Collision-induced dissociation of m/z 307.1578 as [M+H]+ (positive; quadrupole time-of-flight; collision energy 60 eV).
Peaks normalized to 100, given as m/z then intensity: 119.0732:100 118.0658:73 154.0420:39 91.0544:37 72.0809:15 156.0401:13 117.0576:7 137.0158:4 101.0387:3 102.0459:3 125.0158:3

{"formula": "C17H23ClN2O", "smiles": "O=C(NCC(c1ccccc1Cl)N1CCCC1)C1CCC1", "name": "N-[2-(2-chlorophenyl)-2-(pyrrolidin-1-yl)ethyl]cyclobutanecarboxamide"}
